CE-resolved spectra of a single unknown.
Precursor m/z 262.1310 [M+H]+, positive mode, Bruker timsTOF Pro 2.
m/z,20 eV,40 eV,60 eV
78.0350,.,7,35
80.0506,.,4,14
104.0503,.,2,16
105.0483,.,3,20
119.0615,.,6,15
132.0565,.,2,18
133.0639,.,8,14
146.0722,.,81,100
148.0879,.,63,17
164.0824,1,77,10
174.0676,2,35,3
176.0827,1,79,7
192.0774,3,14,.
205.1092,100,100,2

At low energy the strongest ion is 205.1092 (C10H13N4O+), but at high energy 146.0722 (C8H8N3+) outgrows it.
List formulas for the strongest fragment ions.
205.1092 C10H13N4O+; 176.0827 C9H10N3O+; 174.0676 C9H8N3O+; 148.0879 C8H10N3+; 146.0722 C8H8N3+; 132.0565 C7H6N3+
Molecular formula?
C12H15N5O2
Molecular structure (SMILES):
CNC(=O)N(C)C(=O)c1cnc2c(c1)c(C)nn2C
